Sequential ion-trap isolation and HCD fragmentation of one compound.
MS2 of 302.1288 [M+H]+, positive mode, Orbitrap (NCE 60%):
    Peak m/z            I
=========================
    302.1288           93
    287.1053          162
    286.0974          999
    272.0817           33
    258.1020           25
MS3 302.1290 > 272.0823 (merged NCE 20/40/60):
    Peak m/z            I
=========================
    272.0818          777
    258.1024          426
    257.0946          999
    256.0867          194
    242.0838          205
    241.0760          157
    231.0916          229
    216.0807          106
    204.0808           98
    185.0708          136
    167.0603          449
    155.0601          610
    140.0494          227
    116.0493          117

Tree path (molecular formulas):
C19H16N3O+ -(C2H6)-> C17H10N3O+
Question: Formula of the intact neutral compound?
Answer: C19H15N3O
Question: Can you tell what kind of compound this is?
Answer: Organoheterocyclic compounds > Diazanaphthalenes
Question: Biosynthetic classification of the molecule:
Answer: Alkaloids; Tryptophan alkaloids
Question: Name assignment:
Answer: Dehydroevodiamine
Question: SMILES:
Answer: CN1C2=C3N=c4ccccc4=C3CCN2C(=O)c2ccccc21
Question: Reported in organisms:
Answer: Tetradium ruticarpum
